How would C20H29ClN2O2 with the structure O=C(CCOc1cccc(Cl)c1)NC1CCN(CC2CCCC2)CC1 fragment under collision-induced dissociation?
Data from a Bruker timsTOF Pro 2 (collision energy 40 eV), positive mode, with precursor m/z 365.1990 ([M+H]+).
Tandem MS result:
mz 83.086 intensity 6 C6H11+
mz 84.081 intensity 25 C5H10N+
mz 98.097 intensity 52 C6H12N+
mz 164.144 intensity 4 C11H18N+
mz 166.160 intensity 100 C11H20N+
mz 237.196 intensity 5 C14H25N2O+
mz 266.094 intensity 10 C14H17ClNO2+
mz 365.199 intensity 17 C20H30ClN2O2+
CCS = 186.9
